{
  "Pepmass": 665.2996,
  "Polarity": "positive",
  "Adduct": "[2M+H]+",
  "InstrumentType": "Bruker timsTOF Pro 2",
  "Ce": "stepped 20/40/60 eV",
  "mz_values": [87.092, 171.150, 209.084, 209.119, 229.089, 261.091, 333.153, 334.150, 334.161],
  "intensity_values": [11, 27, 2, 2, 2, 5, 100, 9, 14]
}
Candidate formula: C14H19F3N4O2. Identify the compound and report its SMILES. O=C(c1nc[nH]c1C(F)(F)F)N1CCN(C2CCOCC2)CC1.
